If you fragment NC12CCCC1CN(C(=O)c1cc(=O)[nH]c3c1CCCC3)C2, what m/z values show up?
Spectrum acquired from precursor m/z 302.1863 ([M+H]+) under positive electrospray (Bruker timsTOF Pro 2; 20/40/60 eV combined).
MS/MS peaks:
79.0545 5
120.0814 20
130.0657 6
148.0765 17
176.0715 42
285.1609 21
302.1876 100
Collision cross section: 176.9
